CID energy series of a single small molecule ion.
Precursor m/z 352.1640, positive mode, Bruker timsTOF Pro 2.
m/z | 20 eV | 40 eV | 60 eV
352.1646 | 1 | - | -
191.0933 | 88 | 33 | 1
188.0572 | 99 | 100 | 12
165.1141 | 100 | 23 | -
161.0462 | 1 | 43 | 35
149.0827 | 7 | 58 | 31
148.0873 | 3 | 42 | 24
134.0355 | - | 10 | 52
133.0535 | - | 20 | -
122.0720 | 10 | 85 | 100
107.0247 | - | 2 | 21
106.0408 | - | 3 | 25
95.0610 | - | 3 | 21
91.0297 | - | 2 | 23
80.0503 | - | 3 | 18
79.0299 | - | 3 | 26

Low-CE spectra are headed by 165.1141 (C8H13N4+); high-CE spectra are headed by 122.0720 (C6H8N3+).
ADDUCT: [M+H]+
FORMULA: C16H17N9O
SMILES: n1cncn1-c1ncccc1NC(=O)N1CCN(c2ncccn2)CC1
